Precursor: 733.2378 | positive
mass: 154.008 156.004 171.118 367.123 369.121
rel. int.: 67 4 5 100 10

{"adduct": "[2M+H]+", "neutral_mass": "366.1150", "formula": "C19H18N4O2S", "fragments": "171.118 C13H15+; 154.008 C5H4N3OS+", "smiles": "O=C(NC1CC2CC1CC2c1ccccc1)c1nnc(-c2cscn2)o1", "instrument": "Bruker timsTOF Pro 2", "collision_energy": "20/40/60 eV combined", "ccs": "267.1"}
